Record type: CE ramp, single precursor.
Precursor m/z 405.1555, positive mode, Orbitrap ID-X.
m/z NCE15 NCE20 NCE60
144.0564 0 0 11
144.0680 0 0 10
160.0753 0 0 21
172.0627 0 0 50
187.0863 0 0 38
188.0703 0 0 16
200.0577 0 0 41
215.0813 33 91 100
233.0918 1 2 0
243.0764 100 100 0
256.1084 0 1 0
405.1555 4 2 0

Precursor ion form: [M+H]+. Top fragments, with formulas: 215.0813 C12H11N2O2+, 200.0577 C11H8N2O2+, 188.0703 C11H10NO2+, 187.0863 C11H11N2O+, 172.0627 C10H8N2O+. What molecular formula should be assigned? C22H20N4O4. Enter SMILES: c1cc(OCC)ccc1-c1noc(Cn2nc(-c3cccc(OC)c3)ccc2=O)n1. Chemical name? 2-{[3-(4-ETHOXYPHENYL)-1,2,4-OXADIAZOL-5-YL]METHYL}-6-(3-METHOXYPHENYL)-2,3-DIHYDROPYRIDAZIN-3-ONE.
